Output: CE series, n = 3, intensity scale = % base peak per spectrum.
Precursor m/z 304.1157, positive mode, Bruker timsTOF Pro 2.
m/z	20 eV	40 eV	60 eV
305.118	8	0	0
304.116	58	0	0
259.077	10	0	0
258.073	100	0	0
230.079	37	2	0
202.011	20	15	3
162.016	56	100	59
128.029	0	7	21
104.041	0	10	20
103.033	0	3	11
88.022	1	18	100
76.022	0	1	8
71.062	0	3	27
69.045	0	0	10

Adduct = [M+H]+
Fragments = 258.073 C10H16N3OS2+; 230.079 C9H16N3S2+; 202.011 C6H8N3OS2+; 162.016 C4H8N3S2+; 128.029 C4H6N3S+
Formula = C12H21N3O2S2
Smiles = CCOC(=O)C(Sc1nnc(N(C)C)s1)C(C)(C)C
